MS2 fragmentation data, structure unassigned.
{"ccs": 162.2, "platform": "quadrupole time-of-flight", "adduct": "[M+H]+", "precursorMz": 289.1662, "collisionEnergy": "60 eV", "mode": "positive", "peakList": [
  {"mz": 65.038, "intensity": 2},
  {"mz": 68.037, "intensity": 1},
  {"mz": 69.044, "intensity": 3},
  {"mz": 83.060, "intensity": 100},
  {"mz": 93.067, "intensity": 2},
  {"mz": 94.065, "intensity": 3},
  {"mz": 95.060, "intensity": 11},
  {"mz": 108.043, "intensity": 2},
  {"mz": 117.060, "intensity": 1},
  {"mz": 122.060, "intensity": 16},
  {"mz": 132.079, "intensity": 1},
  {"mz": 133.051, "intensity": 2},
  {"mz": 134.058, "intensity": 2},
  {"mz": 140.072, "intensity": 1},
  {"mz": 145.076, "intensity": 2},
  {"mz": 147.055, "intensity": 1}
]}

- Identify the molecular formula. C15H20N4O2
- 2D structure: COc1ccc(C2OCCC2NCc2cncn2C)cn1
